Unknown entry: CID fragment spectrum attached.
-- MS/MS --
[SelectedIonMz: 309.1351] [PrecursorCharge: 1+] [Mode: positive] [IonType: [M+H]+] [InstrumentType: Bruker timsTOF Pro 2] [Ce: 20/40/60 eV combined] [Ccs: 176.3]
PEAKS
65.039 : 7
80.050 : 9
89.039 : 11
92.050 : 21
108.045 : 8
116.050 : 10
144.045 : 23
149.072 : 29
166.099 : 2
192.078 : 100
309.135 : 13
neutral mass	308.1273
precursor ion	C17H17N4O2+
fragments	192.078 C9H10N3O2+; 149.072 C8H9N2O+; 144.045 C9H6NO+; 116.050 C8H6N+; 108.045 C6H6NO+
formula	C17H16N4O2
rdbe	12
groups	amide, benzene ring, indole, pyrimidine
smiles	Cn1cnc2c(c1=O)CCN(C(=O)c1cc3ccccc3[nH]1)C2
